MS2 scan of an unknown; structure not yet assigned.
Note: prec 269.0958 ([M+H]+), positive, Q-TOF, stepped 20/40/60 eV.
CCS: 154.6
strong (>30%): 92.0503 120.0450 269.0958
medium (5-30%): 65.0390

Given [M+H]+, one obtains M = 269.0958 - 1.0073 = 268.0885 Da.
Accurate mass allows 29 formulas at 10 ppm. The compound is C12H16N2O3S (+1.3 ppm, 6 rings plus double bonds).
Proposed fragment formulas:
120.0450 C7H6NO+, loss of C5H11NO2S
92.0503 C6H6N+, loss of C6H11NO3S
65.0390 C5H5+, loss of C7H12N2O3S
Annotation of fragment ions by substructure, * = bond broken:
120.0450 *C(=O)c1cccc(C)n1
92.0503 *c1cccc(C)n1
The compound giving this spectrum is N-(1,1-dioxo-1lambda6-thiolan-3-yl)-N,6-dimethylpyridine-2-carboxamide, C12H16N2O3S, SMILES Cc1cccc(C(=O)N(C)C2CCS(=O)(=O)C2)n1.
